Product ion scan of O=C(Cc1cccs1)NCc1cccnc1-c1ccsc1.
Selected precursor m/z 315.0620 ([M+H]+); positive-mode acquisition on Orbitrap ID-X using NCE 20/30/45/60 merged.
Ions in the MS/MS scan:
+ <5%: 97.010 [C5H5S+]; 141.057; 162.037 [C9H8NS+]
++ 5-30%: 130.065; 147.026; 173.029 [C10H7NS+]
+++ >30%: 174.037 [C10H8NS+]; 315.062 [C16H15N2OS2+]
